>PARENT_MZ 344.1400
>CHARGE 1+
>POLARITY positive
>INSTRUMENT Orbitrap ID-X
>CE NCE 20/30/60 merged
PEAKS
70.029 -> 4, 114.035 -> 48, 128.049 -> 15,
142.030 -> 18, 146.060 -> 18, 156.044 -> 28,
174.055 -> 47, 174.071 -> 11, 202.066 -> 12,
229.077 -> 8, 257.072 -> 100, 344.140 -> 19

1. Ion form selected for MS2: [M+H]+
2. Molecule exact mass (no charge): 343.1332
3. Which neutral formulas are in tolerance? C18H18FN3O3 (-1.4 ppm), C20H22ClNO2 (-3.4 ppm), C11H24ClFN5O2P (-3.8 ppm); 32 CHNOPSFCl formulas within 5 ppm
4. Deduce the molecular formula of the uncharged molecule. C18H18FN3O3
5. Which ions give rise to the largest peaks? 257.072 C14H10FN2O2+; 229.077 C13H10FN2O+; 174.055 C10H8NO2+; 156.044 C10H6NO+; 146.060 C9H8NO+; 128.049 C9H6N+; 70.029 C3H4NO+
6. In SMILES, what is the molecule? Cc1ccc(NC(=O)c2ccc(F)cn2)cc1C(=O)N1CCOCC1
7. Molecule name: 5-fluoro-N-[4-methyl-3-(morpholine-4-carbonyl)phenyl]pyridine-2-carboxamide
